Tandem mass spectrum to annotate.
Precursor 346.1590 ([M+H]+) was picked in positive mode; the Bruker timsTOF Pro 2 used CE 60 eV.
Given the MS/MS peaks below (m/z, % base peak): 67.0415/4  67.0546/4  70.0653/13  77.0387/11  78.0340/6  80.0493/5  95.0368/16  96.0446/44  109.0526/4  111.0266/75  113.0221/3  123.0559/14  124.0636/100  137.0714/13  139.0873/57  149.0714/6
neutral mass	345.1511
precursor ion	C18H24N3O2S+
fragments	139.0873 C7H11N2O+; 137.0714 C7H9N2O+; 124.0636 C6H8N2O+; 123.0559 C6H7N2O+; 111.0266 C6H7S+; 96.0446 C5H6NO+; 95.0368 C5H5NO+; 70.0653 C4H8N+
diagnostic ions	70.0653 = pyrrolinium (proline/pyrrolidine immonium)
formula	C18H23N3O2S
rdbe	9
groups	amide, aniline nitrogen, pyridine, pyrrolidine, thiophene
smiles	CC(C(=O)N1CCC(Oc2cccnc2N(C)C)C1)c1cccs1
